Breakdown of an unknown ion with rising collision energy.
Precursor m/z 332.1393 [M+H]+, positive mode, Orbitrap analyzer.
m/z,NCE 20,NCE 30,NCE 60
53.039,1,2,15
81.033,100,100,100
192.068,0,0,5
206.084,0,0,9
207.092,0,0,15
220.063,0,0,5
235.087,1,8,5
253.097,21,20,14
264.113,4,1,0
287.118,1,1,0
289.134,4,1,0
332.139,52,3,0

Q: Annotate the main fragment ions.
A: 207.092 C14H11N2+; 81.033 C5H5O+; 53.039 C4H5+
Q: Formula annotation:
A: C20H17N3O2
Q: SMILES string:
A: Cc1ccc(-c2c(C(=O)NCc3ccco3)nc3ccccn23)cc1
Q: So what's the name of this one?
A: N-[(FURAN-2-YL)METHYL]-3-(4-METHYLPHENYL)IMIDAZO[1,2-A]PYRIDINE-2-CARBOXAMIDE
